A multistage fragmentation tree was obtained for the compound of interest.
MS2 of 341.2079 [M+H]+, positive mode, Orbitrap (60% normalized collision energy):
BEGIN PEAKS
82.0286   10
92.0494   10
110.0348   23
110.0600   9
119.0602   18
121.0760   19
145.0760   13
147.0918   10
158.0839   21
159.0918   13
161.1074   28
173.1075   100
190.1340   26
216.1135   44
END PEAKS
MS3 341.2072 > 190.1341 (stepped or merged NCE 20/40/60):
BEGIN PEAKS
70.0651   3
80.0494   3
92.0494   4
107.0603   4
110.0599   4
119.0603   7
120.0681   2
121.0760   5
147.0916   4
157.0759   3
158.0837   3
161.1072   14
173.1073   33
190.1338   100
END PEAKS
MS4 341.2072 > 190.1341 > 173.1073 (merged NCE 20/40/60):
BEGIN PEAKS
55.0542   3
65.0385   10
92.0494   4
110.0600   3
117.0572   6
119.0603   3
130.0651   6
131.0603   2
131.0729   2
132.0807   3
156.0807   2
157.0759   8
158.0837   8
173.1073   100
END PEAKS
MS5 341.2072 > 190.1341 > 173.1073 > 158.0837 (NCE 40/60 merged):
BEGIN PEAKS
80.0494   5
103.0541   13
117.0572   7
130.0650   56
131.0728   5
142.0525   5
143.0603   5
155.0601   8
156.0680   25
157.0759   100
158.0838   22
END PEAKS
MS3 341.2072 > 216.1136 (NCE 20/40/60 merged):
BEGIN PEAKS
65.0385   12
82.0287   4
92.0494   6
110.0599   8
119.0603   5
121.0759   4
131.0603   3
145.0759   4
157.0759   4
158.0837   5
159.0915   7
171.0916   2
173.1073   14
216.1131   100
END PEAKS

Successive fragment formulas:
C18H25N6O+ -(C7H9N3O)-> C11H16N3+ -(H3N)-> C11H13N2+ -(CH3)-> C10H10N2+
C18H25N6O+ -(C6H11N3)-> C12H14N3O+
Formula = C18H24N6O
Smiles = CC(C)n1cc(NC(=O)N2Cc3ncccc3N3CCCC3C2)cn1
